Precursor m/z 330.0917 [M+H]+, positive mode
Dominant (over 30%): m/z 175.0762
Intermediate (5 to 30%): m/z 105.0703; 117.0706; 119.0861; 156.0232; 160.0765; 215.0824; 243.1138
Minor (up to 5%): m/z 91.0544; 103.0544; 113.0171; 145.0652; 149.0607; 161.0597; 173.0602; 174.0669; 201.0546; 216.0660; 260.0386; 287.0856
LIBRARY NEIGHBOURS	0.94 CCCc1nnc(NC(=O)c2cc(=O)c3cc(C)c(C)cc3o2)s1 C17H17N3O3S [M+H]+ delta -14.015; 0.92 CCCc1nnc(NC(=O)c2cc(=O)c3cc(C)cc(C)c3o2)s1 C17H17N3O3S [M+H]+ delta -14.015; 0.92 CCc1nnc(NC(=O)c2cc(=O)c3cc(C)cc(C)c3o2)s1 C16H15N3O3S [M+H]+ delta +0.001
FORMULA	C16H15N3O3S
FRAGMENTS	175.0762 C11H11O2+; 160.0765 C10H10NO+; 156.0232 C5H6N3OS+; 117.0706 C9H9+; 113.0171 C4H5N2S+
SMILES	CCc1nnc(NC(=O)c2cc(=O)c3c(C)cc(C)cc3o2)s1
INSTRUMENT	Bruker timsTOF Pro 2
COLLISION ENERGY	40 eV
CCS	177.7
